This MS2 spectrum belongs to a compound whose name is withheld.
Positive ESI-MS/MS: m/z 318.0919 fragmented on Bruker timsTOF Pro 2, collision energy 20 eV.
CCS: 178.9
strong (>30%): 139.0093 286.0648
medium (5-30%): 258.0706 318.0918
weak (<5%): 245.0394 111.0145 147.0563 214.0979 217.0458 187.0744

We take [M+H]+, so the intact neutral weighs 318.0919 - 1.0073 = 317.0846 Da.
Considering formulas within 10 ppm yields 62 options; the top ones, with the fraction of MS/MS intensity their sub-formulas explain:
C13H20NO4PS -1.4 ppm, 100%
C15H15N3O3S +3.8 ppm, 100%
C11H19F3NO2PS +6.3 ppm, 100%
Fragment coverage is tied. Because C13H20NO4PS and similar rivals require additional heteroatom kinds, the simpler C15H15N3O3S is chosen (+3.8 ppm; RDBE 10).
Interpreting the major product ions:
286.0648 C14H12N3O2S+, loss of methanol (CH4O)
258.0706 C13H12N3OS+, loss of C2H4O2
147.0563 C8H7N2O+, loss of C7H9NO2S
111.0145 C5H5NS+, loss of C10H11N2O3
Formula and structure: C15H15N3O3S; COCc1nc(C)c(-c2nc(-c3ccc(OC)cc3)no2)s1
